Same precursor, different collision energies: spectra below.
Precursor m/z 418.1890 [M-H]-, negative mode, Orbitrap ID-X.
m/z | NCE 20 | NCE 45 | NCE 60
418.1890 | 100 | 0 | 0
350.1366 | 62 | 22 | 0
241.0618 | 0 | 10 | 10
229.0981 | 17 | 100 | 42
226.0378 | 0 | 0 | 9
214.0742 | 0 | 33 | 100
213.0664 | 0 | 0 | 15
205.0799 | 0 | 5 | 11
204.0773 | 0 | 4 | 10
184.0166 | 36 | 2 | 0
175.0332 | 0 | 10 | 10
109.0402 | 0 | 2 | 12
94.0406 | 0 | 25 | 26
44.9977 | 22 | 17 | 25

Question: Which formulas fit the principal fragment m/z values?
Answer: 213.0664 C12H9N2O2-, 94.0406 C4H4N3-
Question: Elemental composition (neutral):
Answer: C23H25N5O3
Question: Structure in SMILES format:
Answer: COc1cc(OC)cc(-c2cccc(NC(=O)C3CCN(c4cnccn4)CC3)n2)c1
